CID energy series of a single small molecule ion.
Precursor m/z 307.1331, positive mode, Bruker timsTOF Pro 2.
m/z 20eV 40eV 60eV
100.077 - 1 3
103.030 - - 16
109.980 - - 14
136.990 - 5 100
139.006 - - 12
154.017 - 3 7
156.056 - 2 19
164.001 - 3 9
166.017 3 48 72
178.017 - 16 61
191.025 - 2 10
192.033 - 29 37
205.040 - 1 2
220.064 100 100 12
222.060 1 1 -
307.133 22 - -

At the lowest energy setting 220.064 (C11H11ClN3+) is the base peak; at the highest, 136.990 (C6H2ClN2+) is.
ADDUCT	[M+H]+
FRAGMENTS	220.064 C11H11ClN3+; 192.033 C9H7ClN3+; 178.017 C8H5ClN3+; 166.017 C7H5ClN3+; 156.056 C9H6N3+; 139.006 C6H4ClN2+; 136.990 C6H2ClN2+; 109.980 C5HClN+
FORMULA	C15H19ClN4O
SMILES	N#Cc1cnc(N2CCCC2CN2CCOCC2)c(Cl)c1
